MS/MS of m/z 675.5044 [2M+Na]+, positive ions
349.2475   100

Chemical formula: C18H34N2O3. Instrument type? Bruker timsTOF Pro 2. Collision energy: 40 eV. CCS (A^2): 267.1.
